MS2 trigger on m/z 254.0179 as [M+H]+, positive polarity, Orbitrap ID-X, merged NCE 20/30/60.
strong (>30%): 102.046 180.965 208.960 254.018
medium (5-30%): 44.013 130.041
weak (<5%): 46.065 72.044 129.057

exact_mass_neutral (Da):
253.0102
Give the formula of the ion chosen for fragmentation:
C11H13BrNO+
Can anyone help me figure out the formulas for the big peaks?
208.960 C9H6BrO+, 180.965 C8H6Br+, 130.041 C9H6O+, 102.046 C8H6+, 72.044 C3H6NO+, 44.013 CH2NO+
Looking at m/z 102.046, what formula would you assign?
C8H6+
What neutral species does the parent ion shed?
C2H7N (dimethylamine or ethylamine) to 208.960
Deduce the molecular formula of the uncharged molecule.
C11H12BrNO
Hydrogen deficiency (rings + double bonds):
6
Compound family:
Cinnamic acids and derivatives / Cinnamic acid amides
What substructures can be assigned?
amide, benzene ring, aryl bromide
Putative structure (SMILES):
c1ccc(Br)cc1C=CC(=O)NCC
What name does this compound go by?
Cinromide
